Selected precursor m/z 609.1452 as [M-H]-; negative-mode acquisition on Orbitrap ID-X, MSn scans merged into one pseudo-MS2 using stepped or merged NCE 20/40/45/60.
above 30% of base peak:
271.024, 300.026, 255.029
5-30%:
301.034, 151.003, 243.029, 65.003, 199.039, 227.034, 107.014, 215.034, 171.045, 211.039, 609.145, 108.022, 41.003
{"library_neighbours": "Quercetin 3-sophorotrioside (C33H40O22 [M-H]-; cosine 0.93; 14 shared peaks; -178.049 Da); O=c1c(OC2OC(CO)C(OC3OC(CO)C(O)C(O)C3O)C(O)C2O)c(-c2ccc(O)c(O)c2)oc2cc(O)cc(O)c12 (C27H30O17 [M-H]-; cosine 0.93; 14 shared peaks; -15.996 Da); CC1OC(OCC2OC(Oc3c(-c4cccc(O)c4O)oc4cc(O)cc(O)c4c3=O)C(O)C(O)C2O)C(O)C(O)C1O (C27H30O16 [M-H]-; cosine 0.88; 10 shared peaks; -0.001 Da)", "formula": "C27H30O16", "fragments": "300.026 C15H8O7-, 271.024 C14H7O6-, 255.029 C14H7O5-", "class": "Phenylpropanoids and polyketides > Flavonoids > Flavonoid glycosides", "np_class": "Shikimates and Phenylpropanoids / Flavonoids", "groups": "phenol, alcohol, glycoside, benzene ring", "name": "RUTIN", "smiles": "CC1OC(OCC2OC(Oc3c(-c4ccc(O)c(O)c4)oc4cc(O)cc(O)c4c3=O)C(O)C(O)C2O)C(O)C(O)C1O", "reported_from": "Hypericum perforatum, Styphnolobium japonicum, Vitis vinifera, Ginkgo biloba, among others"}
